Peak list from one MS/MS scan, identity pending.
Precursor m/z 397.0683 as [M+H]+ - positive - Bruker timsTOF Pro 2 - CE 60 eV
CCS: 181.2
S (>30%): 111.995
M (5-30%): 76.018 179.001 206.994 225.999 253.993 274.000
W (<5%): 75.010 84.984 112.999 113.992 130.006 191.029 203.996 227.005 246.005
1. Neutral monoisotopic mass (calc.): 396.0601
2. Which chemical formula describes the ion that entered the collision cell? C17H13ClF3N4O2+
3. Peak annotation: 274.000 C10H4ClF3N3O+; 76.018 C5H2N+
4. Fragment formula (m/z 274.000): C10H4ClF3N3O+
5. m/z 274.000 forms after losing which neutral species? C7H9NO
6. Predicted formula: C17H12ClF3N4O2
7. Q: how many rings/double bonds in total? 12
8. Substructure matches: amide, methoxy, benzene ring, pyridine, pyrazole, trifluoromethyl, aryl chloride
9. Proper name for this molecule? 1-(3-chloropyridin-2-yl)-N-(2-methoxyphenyl)-5-(trifluoromethyl)-1H-pyrazole-4-carboxamide
10. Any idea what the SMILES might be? COc1ccccc1NC(=O)c1cnn(-c2ncccc2Cl)c1C(F)(F)F
